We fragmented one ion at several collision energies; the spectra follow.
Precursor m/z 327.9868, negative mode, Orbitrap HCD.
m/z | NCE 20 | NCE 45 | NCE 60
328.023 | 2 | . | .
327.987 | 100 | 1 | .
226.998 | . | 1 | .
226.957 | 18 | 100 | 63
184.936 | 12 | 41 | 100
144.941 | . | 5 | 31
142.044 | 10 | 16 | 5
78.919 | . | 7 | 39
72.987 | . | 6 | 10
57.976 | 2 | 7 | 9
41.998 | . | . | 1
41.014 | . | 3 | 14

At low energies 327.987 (C10H11BrN5OS-) dominates the spectrum; 184.936 (C5H2BrN2O-) does so at high energies.
Adduct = [M-H]-
Formula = C10H12BrN5OS
Smiles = CC(C)c1nnc(NC(=O)Cn2cc(Br)cn2)s1
